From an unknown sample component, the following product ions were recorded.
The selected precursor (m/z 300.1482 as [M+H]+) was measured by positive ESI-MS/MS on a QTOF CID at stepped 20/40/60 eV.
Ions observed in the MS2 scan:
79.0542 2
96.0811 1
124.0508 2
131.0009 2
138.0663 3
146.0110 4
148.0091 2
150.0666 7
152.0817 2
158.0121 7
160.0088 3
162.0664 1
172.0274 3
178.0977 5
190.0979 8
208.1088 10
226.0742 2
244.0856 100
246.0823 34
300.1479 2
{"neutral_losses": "C4H8 (butene) to 244.0856", "formula": "C14H22ClN3O2", "smiles": "CC(C)(C)n1ncc(N2CCCC(CO)C2)c(Cl)c1=O"}
